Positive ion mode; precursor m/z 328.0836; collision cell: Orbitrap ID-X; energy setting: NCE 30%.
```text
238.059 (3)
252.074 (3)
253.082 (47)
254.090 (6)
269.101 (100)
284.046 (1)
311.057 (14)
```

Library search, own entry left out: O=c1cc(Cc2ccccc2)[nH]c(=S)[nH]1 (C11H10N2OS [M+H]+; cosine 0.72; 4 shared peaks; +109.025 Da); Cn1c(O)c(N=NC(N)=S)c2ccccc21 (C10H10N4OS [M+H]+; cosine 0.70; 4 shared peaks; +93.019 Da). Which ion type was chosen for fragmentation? [M+H]+. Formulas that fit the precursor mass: C13H12F3N5S (-0.7 ppm), C9H18ClN5O4S (-1.5 ppm), C8H16F3NO9 (-4.3 ppm); 37 CHNOPSFCl formulas within 5 ppm. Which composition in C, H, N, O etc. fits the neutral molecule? C13H12F3N5S. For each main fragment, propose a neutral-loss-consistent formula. 311.057 C13H10F3N4S+, 269.101 C12H12F3N4+, 254.090 C12H11F3N3+, 253.082 C12H10F3N3+, 252.074 C12H9F3N3+. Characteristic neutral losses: H3N (ammonia) to 311.057. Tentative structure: Cc1cccc(-c2cc(C(F)(F)F)nc(NNC(N)=S)n2)c1.
